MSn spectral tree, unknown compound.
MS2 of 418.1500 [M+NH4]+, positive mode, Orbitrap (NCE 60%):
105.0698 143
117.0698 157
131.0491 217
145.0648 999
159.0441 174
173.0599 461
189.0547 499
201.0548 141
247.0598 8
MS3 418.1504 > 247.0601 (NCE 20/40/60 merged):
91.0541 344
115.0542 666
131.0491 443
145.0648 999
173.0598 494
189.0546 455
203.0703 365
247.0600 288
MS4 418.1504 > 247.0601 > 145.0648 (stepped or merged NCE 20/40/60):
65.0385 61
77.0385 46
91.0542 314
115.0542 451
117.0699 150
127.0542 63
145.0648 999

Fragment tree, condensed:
C21H24NO8+ -(C8H13NO3)-> C13H11O5+ -(C3H2O4)-> C10H9O+
Which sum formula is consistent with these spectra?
C21H20O8
Biosynthetic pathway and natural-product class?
Shikimates and Phenylpropanoids / Lignans / Arylnaphthalene and aryltetralin lignans
Exam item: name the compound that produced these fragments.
4-hydroxy-9-(4-hydroxy-3,5-dimethoxy-phenyl)-5a,6,8a,9-tetrahydro-5H-isobenzofuro[6,5-f][1,3]benzodioxol-8-one
Please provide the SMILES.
C1(=O)OCC2Cc3c(cc4c(c3O)OCO4)C(c3cc(OC)c(O)c(OC)c3)C12
Common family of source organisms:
Berberidaceae
